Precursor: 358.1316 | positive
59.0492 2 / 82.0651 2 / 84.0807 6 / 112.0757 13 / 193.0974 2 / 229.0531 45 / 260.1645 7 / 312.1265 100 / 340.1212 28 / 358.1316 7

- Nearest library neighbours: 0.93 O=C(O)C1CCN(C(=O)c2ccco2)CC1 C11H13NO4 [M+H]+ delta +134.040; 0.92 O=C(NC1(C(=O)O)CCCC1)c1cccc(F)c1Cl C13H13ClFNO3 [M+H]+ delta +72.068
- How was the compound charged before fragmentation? [M+H]+
- Which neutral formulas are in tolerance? C11H21ClF5N3O2 (+0.2 ppm), C16H23NO6S (-0.8 ppm), C17H24FNO2S2 (+3.0 ppm); 34 CHNOPSFCl formulas within 5 ppm
- From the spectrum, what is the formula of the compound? C16H23NO6S
- Report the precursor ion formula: C16H24NO6S+
- Enter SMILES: COCCOc1ccc(S(=O)(=O)N2CCCC(C(=O)O)C2)cc1C
- MS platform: Orbitrap ID-X
- CE: NCE 20%
